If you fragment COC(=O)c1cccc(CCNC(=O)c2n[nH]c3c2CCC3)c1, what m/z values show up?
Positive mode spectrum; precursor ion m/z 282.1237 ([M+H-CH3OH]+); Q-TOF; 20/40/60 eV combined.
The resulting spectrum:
n;m/z;intensity;annotation
1;77.0387;16.3;C6H5+
2;78.0347;4.4;C5H4N+
3;79.0537;2.2;C6H7+
4;80.0502;3.9;
5;103.0551;11.9;C8H7+
6;105.0458;3.8;C6H5N2+
7;105.0701;5.5;C8H9+
8;107.0602;4.7;C6H7N2+
9;131.0491;7.0;C9H7O+
10;133.0406;100.0;C7H5N2O+
11;135.0560;21.3;C7H7N2O+
12;282.1241;43.1;C16H16N3O2+
CCS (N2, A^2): 161.0
